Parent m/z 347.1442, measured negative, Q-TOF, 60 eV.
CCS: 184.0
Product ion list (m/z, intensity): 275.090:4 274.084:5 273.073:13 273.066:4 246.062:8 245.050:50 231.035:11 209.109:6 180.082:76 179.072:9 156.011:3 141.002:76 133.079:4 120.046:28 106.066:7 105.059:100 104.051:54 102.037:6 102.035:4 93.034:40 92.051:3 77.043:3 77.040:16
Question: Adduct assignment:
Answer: [M-H]-
Question: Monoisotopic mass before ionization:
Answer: 348.1508
Question: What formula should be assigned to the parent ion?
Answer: C18H23N2O3S-
Question: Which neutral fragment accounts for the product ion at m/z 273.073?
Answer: C4H10O
Question: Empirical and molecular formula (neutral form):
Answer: C18H24N2O3S
Question: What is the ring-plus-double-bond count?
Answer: 8
Question: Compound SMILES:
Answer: C(c1cccc(NS(=O)(=O)c2ccccc2)c1)N(C)CC(O)CC
